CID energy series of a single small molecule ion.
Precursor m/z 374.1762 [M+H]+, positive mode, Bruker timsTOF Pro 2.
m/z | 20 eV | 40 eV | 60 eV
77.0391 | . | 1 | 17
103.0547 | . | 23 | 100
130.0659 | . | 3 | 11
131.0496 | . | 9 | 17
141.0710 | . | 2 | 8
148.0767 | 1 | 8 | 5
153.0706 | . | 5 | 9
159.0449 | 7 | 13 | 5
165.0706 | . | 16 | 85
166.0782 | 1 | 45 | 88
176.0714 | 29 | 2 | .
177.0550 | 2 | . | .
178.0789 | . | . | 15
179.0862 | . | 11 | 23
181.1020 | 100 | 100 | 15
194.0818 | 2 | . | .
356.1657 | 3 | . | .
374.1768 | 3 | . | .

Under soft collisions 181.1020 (C14H13+) leads; under hard collisions 103.0547 (C8H7+) leads.
Fragments: 181.1020 C14H13+, 179.0862 C14H11+, 178.0789 C14H10+, 176.0714 C10H10NO2+, 159.0449 C10H7O2+, 131.0496 C9H7O+, 130.0659 C9H8N+, 103.0547 C8H7+
Formula: C24H23NO3
Smiles: O=C(CCc1ccccc1C(=O)O)NC(Cc1ccccc1)c1ccccc1
